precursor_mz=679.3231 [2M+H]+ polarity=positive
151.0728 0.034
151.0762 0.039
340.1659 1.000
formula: C19H21N3O3
precursor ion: C38H43N6O6+
fragments: 340.1659 C19H22N3O3+, 151.0762 C9H11O2+
smiles: COc1ccc(OC)c(CN(C)C(=O)c2nc(C)n3ccccc23)c1
instrument: Bruker timsTOF Pro 2
collision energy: 20 eV
ccs: 249.2
